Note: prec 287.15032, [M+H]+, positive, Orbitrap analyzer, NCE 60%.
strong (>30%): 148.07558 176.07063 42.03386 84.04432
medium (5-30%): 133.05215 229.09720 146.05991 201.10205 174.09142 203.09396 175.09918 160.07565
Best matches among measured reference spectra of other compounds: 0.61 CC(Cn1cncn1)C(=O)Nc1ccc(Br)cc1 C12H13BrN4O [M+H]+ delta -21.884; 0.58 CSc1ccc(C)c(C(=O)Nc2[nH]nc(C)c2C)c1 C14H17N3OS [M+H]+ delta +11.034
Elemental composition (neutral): C15H18N4O2
Which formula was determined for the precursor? C15H19N4O2+
Write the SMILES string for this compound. COc1ccc2c(c1)CCCCN2C(=O)c1cn(C)nn1
